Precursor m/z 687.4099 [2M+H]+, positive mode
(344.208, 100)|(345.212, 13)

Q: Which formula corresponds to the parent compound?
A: C18H25N5O2
Q: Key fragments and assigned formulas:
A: 344.208 C18H26N5O2+
Q: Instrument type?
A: Bruker timsTOF Pro 2
Q: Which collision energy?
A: 20 eV
Q: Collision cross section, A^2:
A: 262.2
